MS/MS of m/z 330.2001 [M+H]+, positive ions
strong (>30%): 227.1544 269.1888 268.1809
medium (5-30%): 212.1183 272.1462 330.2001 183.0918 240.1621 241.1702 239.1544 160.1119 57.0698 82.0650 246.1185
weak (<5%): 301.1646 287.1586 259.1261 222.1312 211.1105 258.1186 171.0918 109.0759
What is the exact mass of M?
329.1926
Formula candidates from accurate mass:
C19H27N3S (+0.8 ppm), C15H30ClF2NO2 (-1.5 ppm), C16H25F2N3O2 (+4.1 ppm), C10H28ClN7O3 (-4.2 ppm); 13 CHNOPSFCl formulas within 5 ppm
Proposed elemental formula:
C19H27N3S
Label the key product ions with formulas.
272.1462 C17H22NS+; 269.1888 C17H23N3+; 268.1809 C17H22N3+; 241.1702 C16H21N2+; 240.1621 C16H20N2+; 227.1544 C15H19N2+; 212.1183 C13H14N3+; 183.0918 C12H11N2+
Indicative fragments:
57.0698 = butyl cation
Compound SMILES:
CCSC1=NC2(CCNCC2)N=C1c1ccc(C(C)(C)C)cc1
Which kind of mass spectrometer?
Orbitrap ID-X
CE:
NCE 45
